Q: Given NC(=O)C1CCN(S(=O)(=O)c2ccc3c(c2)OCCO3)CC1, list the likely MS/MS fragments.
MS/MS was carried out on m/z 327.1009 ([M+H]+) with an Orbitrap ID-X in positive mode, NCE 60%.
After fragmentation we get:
82.0650 = 98 | 107.0127 = 237 | 151.0389 = 189 | 153.0545 = 339 | 163.0501 = 999 |
199.0058 = 313
